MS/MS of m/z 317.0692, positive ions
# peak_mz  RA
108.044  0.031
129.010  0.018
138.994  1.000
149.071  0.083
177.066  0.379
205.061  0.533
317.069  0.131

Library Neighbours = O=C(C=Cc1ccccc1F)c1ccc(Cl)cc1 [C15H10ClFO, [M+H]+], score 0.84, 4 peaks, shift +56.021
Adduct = [M+H]+
Candidate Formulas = C9H12F4N4O2S (+0.7 ppm), C7H15ClFN6O3P (+1.1 ppm), C16H13ClN2O3 (+1.4 ppm), C13H20Cl2F2S (-3.7 ppm); 34 CHNOPSFCl formulas within 5 ppm
Formula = C16H13ClN2O3
Fragments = 205.061 C10H9N2O3+; 177.066 C9H9N2O2+; 149.071 C8H9N2O+; 138.994 C7H4ClO+
Rdbe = 11
Groups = ketone; methoxy; benzene ring; pyridine; furan; aryl chloride
Smiles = c1(N)c(C(=O)c2ccc(Cl)cc2)oc2nc(OC)cc(C)c12
Instrument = Orbitrap ID-X
Collision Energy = 45% (normalized)
